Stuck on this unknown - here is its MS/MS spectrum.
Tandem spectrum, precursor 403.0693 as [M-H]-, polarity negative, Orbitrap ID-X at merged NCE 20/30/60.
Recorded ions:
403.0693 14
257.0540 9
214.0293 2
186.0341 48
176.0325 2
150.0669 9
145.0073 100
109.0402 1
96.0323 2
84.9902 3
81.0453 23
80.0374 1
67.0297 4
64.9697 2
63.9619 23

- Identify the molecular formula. C15H15F3N4O4S
- Which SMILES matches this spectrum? Cn1cnc(S(=O)(=O)NC2CCN(c3cccc(OC(F)(F)F)c3)C2=O)c1
